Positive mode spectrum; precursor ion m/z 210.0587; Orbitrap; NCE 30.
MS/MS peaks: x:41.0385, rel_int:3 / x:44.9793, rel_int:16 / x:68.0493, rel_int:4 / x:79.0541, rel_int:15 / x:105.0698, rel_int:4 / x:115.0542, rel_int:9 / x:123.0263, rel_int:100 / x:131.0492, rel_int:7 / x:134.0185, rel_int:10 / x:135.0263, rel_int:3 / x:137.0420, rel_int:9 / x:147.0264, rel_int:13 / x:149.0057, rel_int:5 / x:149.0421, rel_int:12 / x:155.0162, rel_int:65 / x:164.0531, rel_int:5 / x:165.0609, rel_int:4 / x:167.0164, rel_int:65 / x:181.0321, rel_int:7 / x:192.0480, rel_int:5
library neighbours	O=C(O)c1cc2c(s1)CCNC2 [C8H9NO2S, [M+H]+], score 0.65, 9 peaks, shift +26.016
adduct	[M+H]+
neutral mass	209.0510
candidate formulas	C8H5F2N5 (+0.6 ppm), C10H11NO2S (+1.8 ppm), C7H12FNO3S (-3.7 ppm); 4 CHNOPSFCl formulas within 5 ppm
formula	C10H11NO2S
fragments	181.0321 C9H9O2S+; 167.0164 C8H7O2S+; 164.0531 C9H10NS+; 155.0162 C7H7O2S+; 149.0421 C9H9S+; 149.0057 C8H5OS+; 147.0264 C9H7S+; 134.0185 C8H6S+
groups	carboxylic acid; tertiary amine; thiophene
smiles	C1c2cc(C(=O)O)sc2CN1C1CC1
